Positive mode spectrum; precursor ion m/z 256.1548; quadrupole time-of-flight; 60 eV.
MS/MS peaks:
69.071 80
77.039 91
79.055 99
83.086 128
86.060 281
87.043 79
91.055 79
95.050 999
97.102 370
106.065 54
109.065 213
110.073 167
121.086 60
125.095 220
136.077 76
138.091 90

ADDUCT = [M+H]+
FORMULA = C13H21NO4
SMILES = CC1(C)C(C(=O)N2CCOC(C(=O)O)C2)C1(C)C
NAME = 4-(2,2,3,3-tetramethylcyclopropanecarbonyl)morpholine-2-carboxylic acid
